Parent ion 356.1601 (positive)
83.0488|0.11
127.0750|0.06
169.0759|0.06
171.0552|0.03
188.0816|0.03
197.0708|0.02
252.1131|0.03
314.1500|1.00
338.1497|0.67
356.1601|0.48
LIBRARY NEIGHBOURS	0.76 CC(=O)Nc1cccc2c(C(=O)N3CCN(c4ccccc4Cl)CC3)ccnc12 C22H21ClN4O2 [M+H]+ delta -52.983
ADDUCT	[M+H]+
CANDIDATE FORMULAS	C11H25N5O6S (+0.8 ppm), C19H21N3O4 (-1.1 ppm), C15H25F3NO3P (+1.2 ppm), C12H18FN9O3 (+3.3 ppm); 29 CHNOPSFCl formulas within 5 ppm
FORMULA	C19H21N3O4
FRAGMENTS	338.1497 C19H20N3O3+; 314.1500 C17H20N3O3+; 171.0552 C10H7N2O+; 169.0759 C11H9N2+; 127.0750 C7H11O2+; 83.0488 C5H7O+
CLASS	Quinolines and derivatives
NAME	N-(4-{1,4-DIOXA-8-AZASPIRO[4.5]DECANE-8-CARBONYL}QUINOLIN-8-YL)ACETAMIDE
SMILES	CC(=O)Nc1cccc2c(C(=O)N3CCC4(CC3)OCCO4)ccnc12
INSTRUMENT	Orbitrap ID-X
COLLISION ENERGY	NCE 30
